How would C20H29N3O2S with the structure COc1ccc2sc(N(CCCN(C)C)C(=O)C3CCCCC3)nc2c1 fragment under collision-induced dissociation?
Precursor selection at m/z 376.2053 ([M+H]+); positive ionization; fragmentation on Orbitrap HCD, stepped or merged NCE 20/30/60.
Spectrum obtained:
strong (> 30 %): 55.0539 [C4H7+],83.0852 [C6H11+],221.0744 [C11H13N2OS+],266.1322 [C13H20N3OS+],376.2054 [C20H30N3O2S+]
medium (5–30 %): 58.0648 [C3H8N+],86.0961 [C5H12N+],193.0429 [C9H9N2OS+],246.0949,331.1475 [C18H23N2O2S+]
weak (≤ 5 %): 206.0506 [C10H10N2OS+]
